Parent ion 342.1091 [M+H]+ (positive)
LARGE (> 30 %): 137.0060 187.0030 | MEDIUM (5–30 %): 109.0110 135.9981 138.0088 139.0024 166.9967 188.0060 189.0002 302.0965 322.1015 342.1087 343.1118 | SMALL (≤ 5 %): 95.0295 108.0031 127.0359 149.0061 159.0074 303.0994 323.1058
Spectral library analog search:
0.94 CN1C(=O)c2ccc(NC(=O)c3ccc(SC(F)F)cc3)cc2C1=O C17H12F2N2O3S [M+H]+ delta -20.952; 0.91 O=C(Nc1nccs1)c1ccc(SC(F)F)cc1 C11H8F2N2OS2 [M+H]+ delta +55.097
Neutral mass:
341.1010
Which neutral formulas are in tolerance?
C15H17F2N3O2S (+2.5 ppm), C7H16ClF4N7O2 (+8.2 ppm), C12H19Cl2F2N5 (+9.6 ppm), C22H15NO3 (-9.9 ppm); 79 CHNOPSFCl formulas within 10 ppm
Give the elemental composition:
C15H17F2N3O2S
Precursor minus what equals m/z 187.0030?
C7H13N3O
Structural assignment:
CN1C(=O)NC2CN(C(=O)c3ccc(SC(F)F)cc3)CCC21
Substance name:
(3aR,7aS)-5-{4-[(difluoromethyl)sulfanyl]benzoyl}-1-methyl-octahydro-1H-imidazo[4,5-c]pyridin-2-one
Instrument:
Bruker timsTOF Pro 2
CE:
stepped 20/40/60 eV
Collision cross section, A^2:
176.6
